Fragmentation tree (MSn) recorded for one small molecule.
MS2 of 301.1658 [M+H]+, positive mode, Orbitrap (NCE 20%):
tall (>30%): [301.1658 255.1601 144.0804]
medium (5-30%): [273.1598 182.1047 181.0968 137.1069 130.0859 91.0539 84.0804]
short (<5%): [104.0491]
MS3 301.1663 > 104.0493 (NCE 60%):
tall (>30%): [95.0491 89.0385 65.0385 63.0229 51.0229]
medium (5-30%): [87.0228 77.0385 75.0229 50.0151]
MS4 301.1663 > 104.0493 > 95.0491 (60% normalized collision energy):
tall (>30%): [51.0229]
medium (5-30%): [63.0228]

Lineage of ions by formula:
C16H21N4O2+ -(C9H15N3O2)-> C7H6N+
formula: C16H20N4O2
smiles: O=C(O)C1CCCCN1Cc1cn(Cc2ccccc2)nn1
